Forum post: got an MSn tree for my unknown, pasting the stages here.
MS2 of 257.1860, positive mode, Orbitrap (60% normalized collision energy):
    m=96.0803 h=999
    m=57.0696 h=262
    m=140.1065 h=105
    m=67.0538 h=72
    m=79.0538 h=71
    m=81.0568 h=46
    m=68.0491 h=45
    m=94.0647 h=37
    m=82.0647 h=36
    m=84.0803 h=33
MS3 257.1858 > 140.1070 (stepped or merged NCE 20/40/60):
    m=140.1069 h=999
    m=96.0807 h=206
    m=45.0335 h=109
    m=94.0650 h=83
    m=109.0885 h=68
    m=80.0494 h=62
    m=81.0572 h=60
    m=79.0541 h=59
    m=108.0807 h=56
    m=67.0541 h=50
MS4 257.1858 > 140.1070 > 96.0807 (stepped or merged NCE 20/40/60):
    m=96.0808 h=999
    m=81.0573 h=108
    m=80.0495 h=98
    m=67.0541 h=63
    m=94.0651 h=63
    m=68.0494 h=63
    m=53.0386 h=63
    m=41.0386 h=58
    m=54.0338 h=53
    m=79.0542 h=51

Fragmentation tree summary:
C13H25N2O3+ -(C5H11NO2)-> C8H14NO+ -(C2H4O)-> C6H10N+
1. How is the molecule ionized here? [M+H]+
2. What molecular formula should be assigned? C13H24N2O3
3. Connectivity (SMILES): C1CC2(CCN1C(=O)OC(C)(C)C)CNCCO2
